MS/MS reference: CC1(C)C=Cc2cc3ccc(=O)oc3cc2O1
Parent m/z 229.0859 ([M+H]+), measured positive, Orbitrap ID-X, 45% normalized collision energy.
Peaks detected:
strong (>30%): 229.0862 [C14H13O3+] 214.0625 [C13H10O3+] 213.0549 [C13H9O3+] 211.0754 [C14H11O2+]
medium (5-30%): 186.0673 [C12H10O2+] 185.0599 [C12H9O2+] 183.0804 [C13H11O+] 173.0960 158.0724 [C11H10O+] 155.0851 [C12H11+] 131.0488
